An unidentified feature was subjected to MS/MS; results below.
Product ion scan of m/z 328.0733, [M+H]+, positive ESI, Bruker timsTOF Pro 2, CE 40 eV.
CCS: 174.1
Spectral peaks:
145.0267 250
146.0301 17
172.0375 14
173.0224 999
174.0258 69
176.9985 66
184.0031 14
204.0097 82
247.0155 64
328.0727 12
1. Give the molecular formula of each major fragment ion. 145.0267 C7H4F3+
2. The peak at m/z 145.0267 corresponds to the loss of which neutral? C7H9N3OS
3. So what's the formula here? C14H12F3N3OS
4. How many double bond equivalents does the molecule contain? 9
5. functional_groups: amide; benzene ring; aryl fluoride
6. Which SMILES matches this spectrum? CC1(c2nsc(NC(=O)c3ccc(C(F)F)c(F)c3)n2)CC1
